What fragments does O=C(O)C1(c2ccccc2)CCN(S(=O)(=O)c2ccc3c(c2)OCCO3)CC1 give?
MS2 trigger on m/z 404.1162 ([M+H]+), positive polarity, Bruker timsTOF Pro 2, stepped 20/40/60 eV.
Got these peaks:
strong (>30%): 107.0128 [C6H3O2+] 135.0445 [C8H7O2+] 199.0065 [C8H7O4S+] 404.1162 [C20H22NO6S+]
medium (5-30%): 131.0855 [C10H11+] 151.0394 158.0970 [C11H12N+] 160.1125 [C11H14N+] 163.0505 188.1074 [C12H14NO+] 204.1023 [C12H14NO2+] 228.0330 [C9H10NO4S+] 358.1106 [C19H20NO4S+]
weak (<5%): 77.0386 [C6H5+] 91.0542 [C7H7+] 201.0041
CCS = 192.2
